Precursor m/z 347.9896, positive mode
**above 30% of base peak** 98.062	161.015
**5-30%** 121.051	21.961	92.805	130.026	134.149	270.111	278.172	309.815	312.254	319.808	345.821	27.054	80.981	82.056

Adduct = [M+H]+
Neutral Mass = 346.9827
Formula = C12H14BrNO4S
Smiles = Cc1ccc(S(=O)(=O)NC2CC(C(=O)O)C2)c(Br)c1
Instrument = Bruker timsTOF Pro 2
Collision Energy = 60 eV
Ccs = 173.3
